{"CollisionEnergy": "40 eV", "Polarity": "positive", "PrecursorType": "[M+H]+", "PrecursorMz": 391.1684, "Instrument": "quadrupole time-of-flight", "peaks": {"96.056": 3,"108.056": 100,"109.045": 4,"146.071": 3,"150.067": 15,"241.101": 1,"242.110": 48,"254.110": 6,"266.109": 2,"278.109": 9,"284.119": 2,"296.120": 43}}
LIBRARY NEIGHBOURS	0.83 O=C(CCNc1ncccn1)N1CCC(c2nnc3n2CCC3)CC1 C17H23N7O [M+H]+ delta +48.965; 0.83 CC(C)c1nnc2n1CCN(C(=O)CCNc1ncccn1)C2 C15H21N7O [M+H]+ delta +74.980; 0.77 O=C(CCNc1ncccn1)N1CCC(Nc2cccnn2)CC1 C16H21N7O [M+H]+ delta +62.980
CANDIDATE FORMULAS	C18H28FO6P (+0.9 ppm), C21H19FN6O (+1.8 ppm), C11H23N10O4P (-7.7 ppm); 117 CHNOPSFCl formulas within 10 ppm
FORMULA	C21H19FN6O
SMILES	O=C(CCNc1ncccn1)Nc1ccc2[nH]c(Cc3ccccc3F)nc2c1
